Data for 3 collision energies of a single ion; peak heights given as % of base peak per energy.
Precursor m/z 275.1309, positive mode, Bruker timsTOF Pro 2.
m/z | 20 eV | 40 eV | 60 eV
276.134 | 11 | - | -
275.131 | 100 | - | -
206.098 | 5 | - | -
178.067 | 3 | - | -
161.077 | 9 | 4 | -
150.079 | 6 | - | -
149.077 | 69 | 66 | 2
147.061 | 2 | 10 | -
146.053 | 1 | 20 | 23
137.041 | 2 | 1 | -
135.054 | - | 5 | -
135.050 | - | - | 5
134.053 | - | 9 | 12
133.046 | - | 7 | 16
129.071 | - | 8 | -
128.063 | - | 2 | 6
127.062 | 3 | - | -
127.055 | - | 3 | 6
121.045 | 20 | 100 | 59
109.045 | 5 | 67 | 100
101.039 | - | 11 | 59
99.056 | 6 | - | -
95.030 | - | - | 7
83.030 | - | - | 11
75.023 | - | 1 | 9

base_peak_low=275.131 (C14H16FN4O+); base_peak_high=109.045 (C7H6F+)
Question: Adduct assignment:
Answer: [M+H]+
Question: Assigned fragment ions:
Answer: 149.077 C10H10F+; 146.053 C10H7F+; 134.053 C9H7F+; 133.046 C9H6F+; 121.045 C8H6F+; 109.045 C7H6F+
Question: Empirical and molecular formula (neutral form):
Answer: C14H15FN4O
Question: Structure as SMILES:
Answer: O=C(Cn1ccnn1)NCC1(c2ccc(F)cc2)CC1
